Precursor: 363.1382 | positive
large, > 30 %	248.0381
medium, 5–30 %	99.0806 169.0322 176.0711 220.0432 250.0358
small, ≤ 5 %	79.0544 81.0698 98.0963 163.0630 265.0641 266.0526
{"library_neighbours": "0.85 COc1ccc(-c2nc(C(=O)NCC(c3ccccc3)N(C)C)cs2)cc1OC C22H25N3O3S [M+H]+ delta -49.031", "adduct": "[M+H]+", "formula": "C18H22N2O4S", "rdbe": "9", "smiles": "COc1ccc(-c2nc(C(=O)NCC3(C)CCCO3)cs2)cc1OC", "instrument": "Bruker timsTOF Pro 2", "collision_energy": "40 eV", "ccs": "192.2"}
